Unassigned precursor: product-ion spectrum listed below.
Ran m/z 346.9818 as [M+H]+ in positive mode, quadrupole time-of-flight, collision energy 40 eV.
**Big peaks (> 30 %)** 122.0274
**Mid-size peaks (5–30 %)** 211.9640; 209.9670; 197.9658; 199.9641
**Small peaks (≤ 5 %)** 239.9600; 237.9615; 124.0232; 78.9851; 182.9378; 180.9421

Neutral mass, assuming [M+H]+: 346.9818 - 1.0073 = 345.9745 Da.
The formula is C10H11BrN4O3S (+2.9 ppm, RDBE 7).
Assigned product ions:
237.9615 C8H5BrN3O+, loss of C2H7NO2S
209.9670 C7H5BrN3+, loss of C3H7NO3S
197.9658 C6H5BrN3+, loss of C4H7NO3S
122.0274 C3H8NO2S+, loss of C7H4BrN3O
78.9851 CH3O2S+, loss of C9H9BrN4O
These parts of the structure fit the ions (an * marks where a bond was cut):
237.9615 *CC(=O)Nc1ccc(Br)c(C#N)n1
197.9658 *Nc1ccc(Br)c(C#N)n1
122.0274 *CN(C)S(C)(=O)=O
78.9851 *S(C)(=O)=O
Hence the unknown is CN(CC(=O)Nc1ccc(Br)c(C#N)n1)S(C)(=O)=O, corresponding to C10H11BrN4O3S.
